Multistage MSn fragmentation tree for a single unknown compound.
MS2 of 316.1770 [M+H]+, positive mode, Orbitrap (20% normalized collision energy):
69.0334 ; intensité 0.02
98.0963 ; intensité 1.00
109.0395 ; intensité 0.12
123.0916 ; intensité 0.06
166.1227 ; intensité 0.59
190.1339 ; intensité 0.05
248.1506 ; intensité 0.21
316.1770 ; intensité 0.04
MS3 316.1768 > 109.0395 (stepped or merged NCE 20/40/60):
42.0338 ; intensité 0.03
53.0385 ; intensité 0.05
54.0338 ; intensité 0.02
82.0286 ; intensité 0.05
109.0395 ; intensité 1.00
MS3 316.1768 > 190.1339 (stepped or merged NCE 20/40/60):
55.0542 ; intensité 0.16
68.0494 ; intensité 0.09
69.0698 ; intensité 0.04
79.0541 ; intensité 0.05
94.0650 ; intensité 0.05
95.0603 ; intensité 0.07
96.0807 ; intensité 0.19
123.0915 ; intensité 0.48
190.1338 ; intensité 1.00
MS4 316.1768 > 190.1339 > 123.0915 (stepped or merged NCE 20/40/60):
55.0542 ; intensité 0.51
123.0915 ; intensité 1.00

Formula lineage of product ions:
C16H22N5O2+ -(C11H17N3O)-> C5H5N2O+
C16H22N5O2+ -(C5H6N2O2)-> C11H16N3+ -(C4H5N)-> C7H11N2+
Q: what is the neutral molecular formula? C16H21N5O2
What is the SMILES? Cn1cc(-c2nc(C3CCCCCN3C(=O)C3CC3)no2)cn1
